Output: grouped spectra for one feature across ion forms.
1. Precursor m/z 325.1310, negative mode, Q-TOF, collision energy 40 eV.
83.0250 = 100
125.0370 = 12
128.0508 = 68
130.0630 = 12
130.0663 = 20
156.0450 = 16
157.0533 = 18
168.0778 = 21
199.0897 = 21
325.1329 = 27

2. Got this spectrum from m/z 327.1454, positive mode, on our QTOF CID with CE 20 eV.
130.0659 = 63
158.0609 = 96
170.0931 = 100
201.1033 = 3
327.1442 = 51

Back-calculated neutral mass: 326.1383 from 325.1310 as [M-H]-; 326.1381 from 327.1454 as [M+H]+.
1. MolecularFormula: C17H18N4O3
2. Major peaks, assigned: from the [M+H]+ precursor, 201.1033 C12H13N2O+, 170.0931 C7H12N3O2+, 158.0609 C10H8NO+, 130.0659 C9H8N+
3. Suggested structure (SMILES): c12ccccc1[nH]cc2CC(=O)N1CCOC(c2nnc(C)o2)C1
